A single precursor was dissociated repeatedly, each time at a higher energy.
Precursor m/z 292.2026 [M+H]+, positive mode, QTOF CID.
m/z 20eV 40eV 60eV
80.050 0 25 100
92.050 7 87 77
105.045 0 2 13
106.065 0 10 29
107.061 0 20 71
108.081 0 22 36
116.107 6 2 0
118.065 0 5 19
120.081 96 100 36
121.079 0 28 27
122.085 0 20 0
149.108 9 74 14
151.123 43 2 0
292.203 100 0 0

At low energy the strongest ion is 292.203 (C16H26N3O2+), but at high energy 80.050 (C5H6N+) outgrows it.
FRAGMENTS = 151.123 C9H15N2+, 149.108 C9H13N2+, 122.085 C7H10N2+, 120.081 C8H10N+, 118.065 C8H8N+, 108.081 C7H10N+, 107.061 C6H7N2+, 106.065 C7H8N+
FORMULA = C16H25N3O2
SMILES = CCC(c1ccncc1)N(C)C(=O)NCCC1CCCO1
NAME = 1-methyl-3-[2-(oxolan-2-yl)ethyl]-1-[1-(pyridin-4-yl)propyl]urea
